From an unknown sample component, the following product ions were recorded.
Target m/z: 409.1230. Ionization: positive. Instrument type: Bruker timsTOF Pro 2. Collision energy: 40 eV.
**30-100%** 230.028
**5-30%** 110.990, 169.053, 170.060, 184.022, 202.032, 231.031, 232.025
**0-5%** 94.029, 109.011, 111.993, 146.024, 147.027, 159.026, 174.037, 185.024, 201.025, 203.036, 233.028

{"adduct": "[M+H]+", "formula": "C22H20N2O4S", "smiles": "c1cccc(CC(NC(=O)c2cccc(NC(=O)c3cccs3)c2)C(=O)OC)c1"}
